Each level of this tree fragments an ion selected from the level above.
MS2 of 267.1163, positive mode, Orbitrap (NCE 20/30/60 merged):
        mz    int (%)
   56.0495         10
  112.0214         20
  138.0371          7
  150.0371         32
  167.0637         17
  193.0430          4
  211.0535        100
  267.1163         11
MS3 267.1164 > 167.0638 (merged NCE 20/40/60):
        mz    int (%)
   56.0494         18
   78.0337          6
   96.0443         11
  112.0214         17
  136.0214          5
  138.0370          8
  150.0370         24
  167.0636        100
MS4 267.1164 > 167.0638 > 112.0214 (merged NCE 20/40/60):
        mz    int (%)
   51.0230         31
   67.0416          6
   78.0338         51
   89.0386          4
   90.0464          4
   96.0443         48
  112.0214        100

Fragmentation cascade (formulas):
C13H19N2O2S+ -(C5H8O2)-> C8H11N2S+ -(C3H5N)-> C5H6NS+
PRECURSOR_TYPE:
[M+H]+
Predicted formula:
C13H18N2O2S
Tentative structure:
CC(C)(C)OC(=O)N1CC(Sc2ccccn2)C1
Which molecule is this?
TERT-BUTYL 3-(PYRIDIN-2-YLTHIO)AZETIDINE-1-CARBOXYLATE
